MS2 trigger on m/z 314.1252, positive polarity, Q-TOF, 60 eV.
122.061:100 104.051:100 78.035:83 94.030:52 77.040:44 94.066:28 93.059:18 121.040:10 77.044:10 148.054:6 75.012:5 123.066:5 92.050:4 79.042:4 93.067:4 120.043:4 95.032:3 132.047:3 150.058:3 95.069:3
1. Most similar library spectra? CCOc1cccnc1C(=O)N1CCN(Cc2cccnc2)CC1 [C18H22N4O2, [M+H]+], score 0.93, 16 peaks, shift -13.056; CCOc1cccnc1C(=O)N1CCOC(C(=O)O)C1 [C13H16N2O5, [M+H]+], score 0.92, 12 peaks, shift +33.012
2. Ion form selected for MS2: [M+H]+
3. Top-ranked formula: C15H15N5O3
4. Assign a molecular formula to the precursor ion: C15H16N5O3+
5. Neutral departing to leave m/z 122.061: C8H8N4O2
6. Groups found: amide, pyridine, furan
7. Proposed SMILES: CCOc1cccnc1C(=O)NCc1nc(-c2ccco2)n[nH]1
8. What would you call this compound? 3-ethoxy-N-{[3-(furan-2-yl)-1H-1,2,4-triazol-5-yl]methyl}pyridine-2-carboxamide
